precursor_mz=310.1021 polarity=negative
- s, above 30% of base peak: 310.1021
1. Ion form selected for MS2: [M-H]-
2. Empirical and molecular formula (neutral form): C17H17N3OS
3. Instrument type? Orbitrap ID-X
4. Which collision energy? NCE 20
